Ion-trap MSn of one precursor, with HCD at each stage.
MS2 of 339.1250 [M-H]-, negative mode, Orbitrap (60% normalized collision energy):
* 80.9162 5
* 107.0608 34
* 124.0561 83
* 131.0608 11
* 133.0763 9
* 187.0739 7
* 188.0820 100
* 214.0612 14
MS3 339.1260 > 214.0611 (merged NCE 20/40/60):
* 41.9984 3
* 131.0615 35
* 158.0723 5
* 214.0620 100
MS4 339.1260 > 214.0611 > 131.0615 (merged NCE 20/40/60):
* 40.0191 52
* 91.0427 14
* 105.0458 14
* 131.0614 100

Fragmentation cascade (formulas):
C18H16FN4O2- -(C7H8FN)-> C11H8N3O2- -(C3HNO2)-> C8H7N2-
FORMULA: C18H17FN4O2
SMILES: Cc1ccn2c(=O)c(NC(=O)Nc3ccc(C)c(F)c3)c(C)nc2c1
